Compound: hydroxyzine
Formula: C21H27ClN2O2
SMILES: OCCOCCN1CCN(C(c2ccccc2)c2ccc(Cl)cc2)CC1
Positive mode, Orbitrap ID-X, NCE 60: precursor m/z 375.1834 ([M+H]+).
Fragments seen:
dominant [above 30% of base peak]: 166.0777 [C13H10+], 165.0698 [C13H9+], 201.0465 [C13H10Cl+]. intermediate [5-30%]: 183.0805. minor [below 5%]: 193.0761.
